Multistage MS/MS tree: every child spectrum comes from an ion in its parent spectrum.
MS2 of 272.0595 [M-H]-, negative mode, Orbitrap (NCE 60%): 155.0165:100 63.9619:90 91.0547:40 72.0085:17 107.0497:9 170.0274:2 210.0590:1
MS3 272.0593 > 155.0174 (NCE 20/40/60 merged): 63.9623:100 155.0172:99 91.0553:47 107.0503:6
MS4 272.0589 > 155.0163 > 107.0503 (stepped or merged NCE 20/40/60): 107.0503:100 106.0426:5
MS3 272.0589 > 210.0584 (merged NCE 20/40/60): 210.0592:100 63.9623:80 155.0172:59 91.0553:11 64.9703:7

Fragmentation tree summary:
C11H14NO5S- -(C4H7NO3)-> C7H7O2S- -(OS)-> C7H7O-
C11H14NO5S- -(CH2O3)-> C10H12NO2S-
formula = C11H15NO5S
smiles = Cc1ccc(S(=O)(=O)NC(C(=O)O)C(C)O)cc1
